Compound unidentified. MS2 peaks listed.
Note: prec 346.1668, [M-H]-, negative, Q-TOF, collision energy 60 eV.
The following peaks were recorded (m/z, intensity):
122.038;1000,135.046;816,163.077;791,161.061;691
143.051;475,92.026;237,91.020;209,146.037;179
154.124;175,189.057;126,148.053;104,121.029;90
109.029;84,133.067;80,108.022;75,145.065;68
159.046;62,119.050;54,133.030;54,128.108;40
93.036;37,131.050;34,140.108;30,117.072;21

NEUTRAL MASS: 347.1733
PRECURSOR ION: C19H24NO5-
FRAGMENTS: 163.077 C10H11O2-; 161.061 C10H9O2-; 146.037 C9H6O2-; 143.051 C10H7O-; 135.046 C8H7O2-; 122.038 C7H6O2-; 92.026 C6H4O-; 91.020 C6H3O-
FORMULA: C19H25NO5
RDBE: 8
GROUPS: carboxylic acid; lactam; benzene ring
SMILES: CC(C)(C)CN1C(=O)CCC(C(=O)O)C1c1cccc2c1OCCO2
NAME: 2-(2,3-dihydro-1,4-benzodioxin-5-yl)-1-(2,2-dimethylpropyl)-6-oxopiperidine-3-carboxylic acid
